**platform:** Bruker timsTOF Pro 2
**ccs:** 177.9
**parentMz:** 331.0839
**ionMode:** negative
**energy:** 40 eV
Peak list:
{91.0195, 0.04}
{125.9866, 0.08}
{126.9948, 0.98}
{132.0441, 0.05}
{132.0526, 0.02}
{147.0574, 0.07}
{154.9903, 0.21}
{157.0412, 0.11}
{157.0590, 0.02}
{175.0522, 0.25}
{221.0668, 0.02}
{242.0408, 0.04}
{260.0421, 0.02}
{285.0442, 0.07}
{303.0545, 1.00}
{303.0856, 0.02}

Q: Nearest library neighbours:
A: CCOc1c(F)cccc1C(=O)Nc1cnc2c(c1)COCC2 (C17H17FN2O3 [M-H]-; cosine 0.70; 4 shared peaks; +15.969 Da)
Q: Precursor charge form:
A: [M-H]-
Q: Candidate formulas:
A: C18H12N4O3 (+0.7 ppm), C11H18ClN6O2P (-1.7 ppm), C11H18F2O9 (-2.1 ppm), C12H22F2O4S2 (-4.8 ppm), C17H17ClN2O3 (-4.8 ppm); 82 CHNOPSFCl formulas within 10 ppm
Q: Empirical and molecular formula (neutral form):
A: C17H17ClN2O3
Q: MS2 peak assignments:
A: 303.0545 C15H12ClN2O3-; 285.0442 C15H10ClN2O2-; 157.0412 C9H5N2O-; 154.9903 C7H4ClO2-; 132.0441 C8H6NO-; 126.9948 C6H4ClO-; 125.9866 C6H3ClO-; 91.0195 C6H3O-
Q: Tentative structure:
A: CCOc1cc(Cl)ccc1C(=O)NCc1cccc(C(N)=O)c1
